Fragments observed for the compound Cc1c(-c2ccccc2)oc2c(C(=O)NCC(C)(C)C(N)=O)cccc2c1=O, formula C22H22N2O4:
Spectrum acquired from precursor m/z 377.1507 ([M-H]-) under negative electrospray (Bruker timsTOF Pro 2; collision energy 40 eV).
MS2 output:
intense [above 30% of base peak]: 209.061	235.076
moderate [5-30%]: 141.067	207.082
